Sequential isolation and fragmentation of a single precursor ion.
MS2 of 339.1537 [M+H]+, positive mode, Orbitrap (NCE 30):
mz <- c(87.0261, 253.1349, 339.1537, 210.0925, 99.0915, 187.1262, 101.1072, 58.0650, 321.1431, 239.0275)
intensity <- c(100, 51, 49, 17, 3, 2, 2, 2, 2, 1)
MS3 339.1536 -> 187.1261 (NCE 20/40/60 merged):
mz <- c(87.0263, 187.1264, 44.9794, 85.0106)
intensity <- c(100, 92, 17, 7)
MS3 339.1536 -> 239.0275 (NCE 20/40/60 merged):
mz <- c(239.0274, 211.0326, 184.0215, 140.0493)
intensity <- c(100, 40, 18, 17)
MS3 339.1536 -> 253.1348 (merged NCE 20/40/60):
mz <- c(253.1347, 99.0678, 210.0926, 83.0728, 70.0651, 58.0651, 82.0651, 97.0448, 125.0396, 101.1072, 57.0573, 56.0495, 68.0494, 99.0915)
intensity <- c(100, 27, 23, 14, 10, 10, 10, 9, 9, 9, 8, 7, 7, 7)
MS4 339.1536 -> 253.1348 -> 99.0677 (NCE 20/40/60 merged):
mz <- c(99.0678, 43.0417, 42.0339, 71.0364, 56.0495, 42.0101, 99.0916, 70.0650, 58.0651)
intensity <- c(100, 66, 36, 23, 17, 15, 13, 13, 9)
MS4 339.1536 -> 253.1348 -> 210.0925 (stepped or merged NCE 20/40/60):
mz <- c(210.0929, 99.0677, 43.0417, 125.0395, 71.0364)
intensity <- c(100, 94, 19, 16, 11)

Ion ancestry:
C17H24FN2O2S+ -(C8H5FO2)-> C9H19N2S+
C17H24FN2O2S+ -(C4H6S)-> C13H18FN2O2+ -(C8H9FNO)-> C5H9NO+
C17H24FN2O2S+ -(C4H6S)-> C13H18FN2O2+ -(C2H5N)-> C11H13FNO2+
What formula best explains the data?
C17H23FN2O2S
Elucidated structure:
C1CCN(C2CCSC2)CCN1C(=O)COc1ccccc1F
